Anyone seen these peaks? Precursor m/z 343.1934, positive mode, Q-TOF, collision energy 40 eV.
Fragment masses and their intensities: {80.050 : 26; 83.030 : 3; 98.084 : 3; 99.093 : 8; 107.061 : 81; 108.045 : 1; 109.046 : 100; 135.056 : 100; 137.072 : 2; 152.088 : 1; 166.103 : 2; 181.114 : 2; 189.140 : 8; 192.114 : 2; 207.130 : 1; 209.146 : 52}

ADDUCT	[M+H]+
FORMULA	C19H23FN4O
SMILES	O=C(c1c[nH]nc1C1CC1)N1CCCN(Cc2ccc(F)cc2)CC1
